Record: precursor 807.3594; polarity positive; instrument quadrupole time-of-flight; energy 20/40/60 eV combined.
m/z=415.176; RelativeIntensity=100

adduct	[2M+Na]+
formula	C22H24N4O3
